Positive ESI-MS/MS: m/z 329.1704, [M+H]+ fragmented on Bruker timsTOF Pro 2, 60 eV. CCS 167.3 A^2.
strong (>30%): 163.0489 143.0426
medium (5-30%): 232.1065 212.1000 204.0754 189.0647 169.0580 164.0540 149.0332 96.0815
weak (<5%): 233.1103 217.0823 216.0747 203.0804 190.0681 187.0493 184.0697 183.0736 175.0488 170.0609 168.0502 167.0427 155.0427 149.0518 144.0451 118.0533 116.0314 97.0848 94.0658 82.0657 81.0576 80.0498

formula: C14H19F3N6
fragments: 189.0647 C8H8F3N2+, 169.0580 C8H7F2N2+, 163.0489 C6H6F3N2+, 143.0426 C6H5F2N2+, 96.0815 C6H10N+
smiles: CCn1ncnc1CN1CCCC(c2ncc(C(F)(F)F)[nH]2)C1
name: 1-[(1-ethyl-1H-1,2,4-triazol-5-yl)methyl]-3-[5-(trifluoromethyl)-1H-imidazol-2-yl]piperidine
